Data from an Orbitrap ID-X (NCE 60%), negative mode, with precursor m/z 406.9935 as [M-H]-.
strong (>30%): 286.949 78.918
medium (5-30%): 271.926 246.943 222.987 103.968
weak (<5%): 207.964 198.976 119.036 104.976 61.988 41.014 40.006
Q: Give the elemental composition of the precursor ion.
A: C14H12BrN6O2S-
Q: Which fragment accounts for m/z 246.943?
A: C8H8BrO2S-
Q: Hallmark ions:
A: 78.918 = bromide
Q: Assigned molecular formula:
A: C14H13BrN6O2S
Q: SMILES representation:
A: CCc1cc(S(=O)(=O)Nc2ncnn2-c2ncccn2)ccc1Br
